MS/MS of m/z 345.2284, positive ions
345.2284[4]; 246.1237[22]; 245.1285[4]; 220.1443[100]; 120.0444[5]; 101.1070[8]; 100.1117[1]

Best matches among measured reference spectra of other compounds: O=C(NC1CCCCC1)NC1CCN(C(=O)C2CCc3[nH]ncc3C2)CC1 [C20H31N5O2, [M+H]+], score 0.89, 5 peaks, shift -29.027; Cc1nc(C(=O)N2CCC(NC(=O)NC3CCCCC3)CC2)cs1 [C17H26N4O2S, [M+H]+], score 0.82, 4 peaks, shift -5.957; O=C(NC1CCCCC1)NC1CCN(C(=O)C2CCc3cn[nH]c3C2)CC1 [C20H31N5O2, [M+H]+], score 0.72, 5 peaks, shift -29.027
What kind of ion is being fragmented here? [M+H]+
What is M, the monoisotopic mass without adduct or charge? 344.2212
Formulas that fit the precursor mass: C19H28N4O2 (-0.3 ppm), C19H36OS2 (+1.1 ppm), C14H29ClN8 (+2.2 ppm); 13 CHNOPSFCl formulas within 5 ppm
Give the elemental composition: C19H28N4O2
Annotate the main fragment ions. 246.1237 C13H16N3O2+; 245.1285 C14H17N2O2+; 220.1443 C12H18N3O+; 120.0444 C7H6NO+; 101.1070 C5H13N2+
Resolved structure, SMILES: CN1CCN(C(=O)c2ccccc2NC(=O)NC2CCCCC2)CC1
MS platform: Orbitrap ID-X
Collision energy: 15% (normalized)
